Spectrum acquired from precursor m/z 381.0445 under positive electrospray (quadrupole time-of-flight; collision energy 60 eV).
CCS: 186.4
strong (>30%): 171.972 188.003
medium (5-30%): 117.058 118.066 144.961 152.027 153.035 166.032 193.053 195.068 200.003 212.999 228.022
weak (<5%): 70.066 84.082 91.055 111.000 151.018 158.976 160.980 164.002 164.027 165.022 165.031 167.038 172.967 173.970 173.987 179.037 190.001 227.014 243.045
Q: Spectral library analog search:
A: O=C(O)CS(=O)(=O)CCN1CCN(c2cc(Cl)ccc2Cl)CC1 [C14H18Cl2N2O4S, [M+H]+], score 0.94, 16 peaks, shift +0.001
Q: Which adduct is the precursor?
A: [M+H]+
Q: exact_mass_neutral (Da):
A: 380.0364
Q: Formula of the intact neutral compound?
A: C14H18Cl2N2O4S
Q: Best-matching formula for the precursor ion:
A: C14H19Cl2N2O4S+
Q: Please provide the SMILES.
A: O=C(O)CS(=O)(=O)CCN1CCN(c2ccc(Cl)cc2Cl)CC1
